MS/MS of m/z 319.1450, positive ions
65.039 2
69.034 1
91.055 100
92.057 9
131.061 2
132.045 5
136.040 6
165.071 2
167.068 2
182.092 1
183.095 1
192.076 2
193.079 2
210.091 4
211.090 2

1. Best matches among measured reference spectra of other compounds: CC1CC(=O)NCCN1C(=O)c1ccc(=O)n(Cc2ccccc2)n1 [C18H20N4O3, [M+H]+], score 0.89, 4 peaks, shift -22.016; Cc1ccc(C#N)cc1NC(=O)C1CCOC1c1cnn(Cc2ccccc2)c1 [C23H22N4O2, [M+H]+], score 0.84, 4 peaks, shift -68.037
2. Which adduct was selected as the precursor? [M+H]+
3. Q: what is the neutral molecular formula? C20H18N2O2
4. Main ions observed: 210.091 C14H12NO+, 136.040 C7H6NO2+, 132.045 C8H6NO+, 91.055 C7H7+
5. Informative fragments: 91.055 = benzyl/tropylium
6. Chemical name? N-(2-benzylphenyl)-5-cyclopropyl-1,2-oxazole-3-carboxamide
7. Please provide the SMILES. O=C(Nc1ccccc1Cc1ccccc1)c1cc(C2CC2)on1
8. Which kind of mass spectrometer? Bruker timsTOF Pro 2
9. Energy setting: 40 eV
10. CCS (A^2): 172.8
